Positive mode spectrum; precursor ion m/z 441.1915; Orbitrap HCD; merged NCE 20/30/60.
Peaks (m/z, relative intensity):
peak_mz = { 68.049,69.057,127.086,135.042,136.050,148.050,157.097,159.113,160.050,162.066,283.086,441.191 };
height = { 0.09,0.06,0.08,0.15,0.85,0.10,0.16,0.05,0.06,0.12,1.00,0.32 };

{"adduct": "[M+H]+", "formula": "C18H28N6O5S", "groups": "lactam, methoxy, sulfonamide, urea, pyridine, piperazine", "smiles": "COCCN1CCN(C(=O)Nc2ccc(N3CCN(S(C)(=O)=O)CC3)nc2)CC1=O"}
